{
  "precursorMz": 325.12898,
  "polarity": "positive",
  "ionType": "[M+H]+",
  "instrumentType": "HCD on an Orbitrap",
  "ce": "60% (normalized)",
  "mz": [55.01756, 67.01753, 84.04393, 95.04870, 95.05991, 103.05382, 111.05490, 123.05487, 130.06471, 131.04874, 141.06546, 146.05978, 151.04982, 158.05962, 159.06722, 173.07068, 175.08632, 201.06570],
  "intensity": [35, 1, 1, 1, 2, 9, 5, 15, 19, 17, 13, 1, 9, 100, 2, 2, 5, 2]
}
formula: C17H16N4O3
precursor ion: C17H17N4O3+
smiles: Cc1cc(=O)n(CC(=O)NCc2ccc(-c3ccoc3)nc2)cn1
